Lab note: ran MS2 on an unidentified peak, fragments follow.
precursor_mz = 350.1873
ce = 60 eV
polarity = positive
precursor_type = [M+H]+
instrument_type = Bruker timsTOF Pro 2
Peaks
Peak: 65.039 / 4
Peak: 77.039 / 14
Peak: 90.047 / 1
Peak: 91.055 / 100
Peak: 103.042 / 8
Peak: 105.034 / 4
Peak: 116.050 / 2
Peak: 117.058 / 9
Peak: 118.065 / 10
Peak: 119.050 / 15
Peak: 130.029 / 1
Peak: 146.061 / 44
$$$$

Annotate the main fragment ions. 146.061 C9H8NO+, 119.050 C8H7O+, 118.065 C8H8N+, 117.058 C8H7N+, 105.034 C7H5O+, 103.042 C7H5N+, 91.055 C7H7+, 77.039 C6H5+
What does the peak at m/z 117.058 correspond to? C8H7N+
Based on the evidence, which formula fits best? C21H23N3O2
Annotation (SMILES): COc1ccc(CNC2CCN(C(=O)Cc3ccccc3)C2)cc1C#N
